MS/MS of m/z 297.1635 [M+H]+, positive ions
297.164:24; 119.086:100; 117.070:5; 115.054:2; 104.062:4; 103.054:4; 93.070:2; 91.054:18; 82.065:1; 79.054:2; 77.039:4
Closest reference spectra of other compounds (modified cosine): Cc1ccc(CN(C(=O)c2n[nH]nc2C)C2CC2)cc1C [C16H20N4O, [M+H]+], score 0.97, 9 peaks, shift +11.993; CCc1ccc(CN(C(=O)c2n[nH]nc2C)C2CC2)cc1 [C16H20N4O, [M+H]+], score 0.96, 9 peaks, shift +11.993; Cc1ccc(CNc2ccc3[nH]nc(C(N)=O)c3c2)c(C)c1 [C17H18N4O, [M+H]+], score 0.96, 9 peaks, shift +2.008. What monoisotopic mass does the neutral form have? 296.1558. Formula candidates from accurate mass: C13H18F2N6 (+0.4 ppm), C15H24N2O2S (+1.3 ppm), C14H29ClO2S (-4.9 ppm), C16H25O3P (+7.1 ppm), C15H21FN2O3 (+8.8 ppm); 23 CHNOPSFCl formulas within 10 ppm. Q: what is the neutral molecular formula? C15H24N2O2S. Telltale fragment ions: 91.054 = benzyl/tropylium; 77.039 = phenyl. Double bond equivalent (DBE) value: 5. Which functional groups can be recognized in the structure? tertiary amine, sulfonamide, benzene ring, piperidine. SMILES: Cc1cccc(CN2CCC(NS(C)(=O)=O)CC2)c1C. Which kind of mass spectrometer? Bruker timsTOF Pro 2. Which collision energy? 20/40/60 eV combined. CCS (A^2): 167.9.
